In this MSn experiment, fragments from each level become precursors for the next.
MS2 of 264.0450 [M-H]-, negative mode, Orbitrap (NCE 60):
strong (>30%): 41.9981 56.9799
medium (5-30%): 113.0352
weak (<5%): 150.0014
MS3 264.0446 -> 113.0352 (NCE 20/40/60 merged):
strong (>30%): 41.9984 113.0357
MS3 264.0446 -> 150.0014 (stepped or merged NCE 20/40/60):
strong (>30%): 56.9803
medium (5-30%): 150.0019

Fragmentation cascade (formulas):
C11H10N3O3S- -(C7H5NOS)-> C4H5N2O2-
C11H10N3O3S- -(C4H6N2O2)-> C7H4NOS-
What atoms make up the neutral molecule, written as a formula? C11H11N3O3S. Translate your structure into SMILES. CNC(=O)CNC(=O)c1cnc(-c2ccco2)s1.
